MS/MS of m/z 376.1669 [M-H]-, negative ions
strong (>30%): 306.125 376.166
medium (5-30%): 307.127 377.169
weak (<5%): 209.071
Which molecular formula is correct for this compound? C22H23N3O3
Substructures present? amide; benzene ring; pyrrolidine
Output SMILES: CCCC(=O)N1CCCC1C(=O)Nc1ccc(-c2nc3ccccc3o2)cc1
Assigned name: N-[4-(1,3-benzoxazol-2-yl)phenyl]-1-butanoylpyrrolidine-2-carboxamide
Instrument: Bruker timsTOF Pro 2
CE: 20 eV
Collision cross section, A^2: 225.5
